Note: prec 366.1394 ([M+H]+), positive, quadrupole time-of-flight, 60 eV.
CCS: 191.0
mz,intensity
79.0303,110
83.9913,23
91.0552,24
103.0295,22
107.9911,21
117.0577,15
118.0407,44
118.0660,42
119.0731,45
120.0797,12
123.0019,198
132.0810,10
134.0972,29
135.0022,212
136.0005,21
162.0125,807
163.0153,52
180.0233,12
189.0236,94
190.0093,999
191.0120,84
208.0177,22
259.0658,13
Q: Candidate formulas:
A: C14H23NO10 (-0.2 ppm), C19H19N5OS (+3.0 ppm), C18H21ClFN3O2 (+4.1 ppm), C8H16F5N9O2 (-7.1 ppm); 86 CHNOPSFCl formulas within 10 ppm
Q: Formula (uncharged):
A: C19H19N5OS
Q: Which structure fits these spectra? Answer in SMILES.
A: Cc1ccccc1N1CCN(C(=O)c2csc(-c3cnccn3)n2)CC1
